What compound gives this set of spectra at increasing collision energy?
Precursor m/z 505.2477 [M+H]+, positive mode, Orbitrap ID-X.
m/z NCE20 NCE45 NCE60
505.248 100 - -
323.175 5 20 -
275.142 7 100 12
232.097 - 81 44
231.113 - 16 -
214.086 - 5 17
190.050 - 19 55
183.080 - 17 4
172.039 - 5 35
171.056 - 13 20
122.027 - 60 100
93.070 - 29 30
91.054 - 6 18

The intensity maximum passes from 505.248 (C25H37N4O5S+) at low energy to 122.027 (C3H8NO2S+) at high energy.
Molecular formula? C25H36N4O5S. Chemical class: Quinolines and derivatives. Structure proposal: CC(C)n1c(=O)c(C(=O)NC2CC3CCC(C2)N3CC(O)CN(C)S(C)(=O)=O)cc2ccccc21. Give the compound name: Velusetrag.
